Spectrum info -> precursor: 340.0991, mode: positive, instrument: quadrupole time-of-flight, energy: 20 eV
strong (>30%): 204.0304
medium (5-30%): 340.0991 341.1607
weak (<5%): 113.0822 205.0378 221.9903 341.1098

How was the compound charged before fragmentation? [M+Na]+. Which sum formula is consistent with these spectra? C14H20FNO4S. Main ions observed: 204.0304 C5H11NNaO4S+. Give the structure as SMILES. COC(=O)C(C)CS(=O)(=O)NC(C)(C)c1cccc(F)c1. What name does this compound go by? methyl 3-{[2-(3-fluorophenyl)propan-2-yl]sulfamoyl}-2-methylpropanoate.
